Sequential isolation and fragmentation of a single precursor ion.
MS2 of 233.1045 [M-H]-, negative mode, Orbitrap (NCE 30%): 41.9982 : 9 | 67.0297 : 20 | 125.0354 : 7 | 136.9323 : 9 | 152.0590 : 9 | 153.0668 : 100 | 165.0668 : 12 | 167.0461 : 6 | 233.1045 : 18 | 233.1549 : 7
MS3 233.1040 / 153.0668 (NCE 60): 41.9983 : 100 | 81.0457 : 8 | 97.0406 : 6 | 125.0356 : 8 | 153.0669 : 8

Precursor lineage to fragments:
C11H13N4O2-, minus C4H4N2 gives C7H9N2O2-
Give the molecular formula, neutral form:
C11H14N4O2
Inferred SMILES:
O=C1NC(Cc2cnc[nH]2)C(=O)N2CCCC12
What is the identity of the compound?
Cyclo(his-pro)
